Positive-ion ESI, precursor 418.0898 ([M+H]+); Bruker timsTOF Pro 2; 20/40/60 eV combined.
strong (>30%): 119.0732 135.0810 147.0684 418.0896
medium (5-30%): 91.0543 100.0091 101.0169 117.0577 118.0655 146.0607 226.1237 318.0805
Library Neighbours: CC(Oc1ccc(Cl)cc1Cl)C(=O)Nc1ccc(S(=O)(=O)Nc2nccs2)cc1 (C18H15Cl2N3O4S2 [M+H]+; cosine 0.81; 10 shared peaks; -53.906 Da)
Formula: C19H19N3O4S2
Precursor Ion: C19H20N3O4S2+
Rdbe: 12
Smiles: Cc1cccc(OC(C)C(=O)Nc2ccc(S(=O)(=O)Nc3nccs3)cc2)c1
Name: 2-(3-methylphenoxy)-N-{4-[(1,3-thiazol-2-yl)sulfamoyl]phenyl}propanamide
